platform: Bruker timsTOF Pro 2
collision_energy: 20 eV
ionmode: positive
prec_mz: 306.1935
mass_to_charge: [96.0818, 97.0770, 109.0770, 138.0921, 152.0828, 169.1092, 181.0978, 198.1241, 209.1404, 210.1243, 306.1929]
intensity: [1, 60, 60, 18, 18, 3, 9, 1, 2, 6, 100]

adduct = [M+H]+
formula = C15H23N5O2
rdbe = 7
smiles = CCC(NC(=O)NCc1c(C)n[nH]c1C)c1c(C)noc1C
